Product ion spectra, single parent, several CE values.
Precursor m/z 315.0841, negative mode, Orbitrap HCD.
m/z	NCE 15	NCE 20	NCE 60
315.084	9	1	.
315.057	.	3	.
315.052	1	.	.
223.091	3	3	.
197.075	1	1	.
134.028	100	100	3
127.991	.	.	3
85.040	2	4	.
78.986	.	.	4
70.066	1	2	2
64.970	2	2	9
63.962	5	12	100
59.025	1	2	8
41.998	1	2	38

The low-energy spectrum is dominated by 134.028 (C4H8NO2S-), the high-energy spectrum by 63.962 (O2S-).
{"adduct": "[M-H]-", "formula": "C13H20N2O3S2", "smiles": "Cc1ccc(CC(C)NC(=O)N2CCS(=O)(=O)CC2)s1"}
